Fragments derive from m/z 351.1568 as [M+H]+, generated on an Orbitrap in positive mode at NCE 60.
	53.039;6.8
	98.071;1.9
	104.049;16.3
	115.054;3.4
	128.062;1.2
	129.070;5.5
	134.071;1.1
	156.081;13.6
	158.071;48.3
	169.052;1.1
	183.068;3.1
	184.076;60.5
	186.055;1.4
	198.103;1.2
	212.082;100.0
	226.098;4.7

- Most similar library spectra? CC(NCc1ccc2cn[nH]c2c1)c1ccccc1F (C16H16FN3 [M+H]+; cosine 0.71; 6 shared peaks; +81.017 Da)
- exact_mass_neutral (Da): 350.1491
- Proposed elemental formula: C18H18N6O2
- Write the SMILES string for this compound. Cc1nc2c3ccccc3[nH]n2c(=O)c1CCC(=O)Nc1cnn(C)c1
- Known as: EiM08-38283
